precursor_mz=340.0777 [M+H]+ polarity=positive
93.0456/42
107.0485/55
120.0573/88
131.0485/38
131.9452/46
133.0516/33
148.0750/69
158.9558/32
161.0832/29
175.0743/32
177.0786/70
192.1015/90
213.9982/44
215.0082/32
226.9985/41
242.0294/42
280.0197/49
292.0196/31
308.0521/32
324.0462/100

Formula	C13H18BrN5O
Groups	alcohol; pyrazole; pyrimidine; aryl bromide
Smiles	Cc1nc(C(C)C)nc(Nc2cnn(CCO)c2)c1Br
Instrument	Bruker timsTOF Pro 2
Collision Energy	60 eV
Ccs	173.8
